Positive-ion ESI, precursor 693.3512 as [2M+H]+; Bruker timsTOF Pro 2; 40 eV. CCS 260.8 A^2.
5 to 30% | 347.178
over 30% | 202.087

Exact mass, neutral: 346.1715
Best-fit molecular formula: C19H26N2O2S
Annotated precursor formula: C38H53N4O4S2+
Formula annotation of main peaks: 347.178 C19H27N2O2S+; 202.087 C12H12NO2+
Molecular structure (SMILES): CC(=O)N1CCCc2cc(C(=O)N(C)C3CCCC3SC)ccc21
